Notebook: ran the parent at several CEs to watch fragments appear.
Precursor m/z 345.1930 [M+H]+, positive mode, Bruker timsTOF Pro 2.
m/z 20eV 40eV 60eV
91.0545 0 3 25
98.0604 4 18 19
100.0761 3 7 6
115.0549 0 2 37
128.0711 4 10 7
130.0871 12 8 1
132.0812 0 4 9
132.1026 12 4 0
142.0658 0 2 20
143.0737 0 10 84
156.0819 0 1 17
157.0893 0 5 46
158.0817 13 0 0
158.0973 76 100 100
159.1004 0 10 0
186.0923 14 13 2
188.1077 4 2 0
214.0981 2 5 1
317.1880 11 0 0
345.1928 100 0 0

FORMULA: C18H24N4O3
SMILES: COCC1COCCN1C(=O)Cc1nnn(-c2ccc(C)cc2)c1C
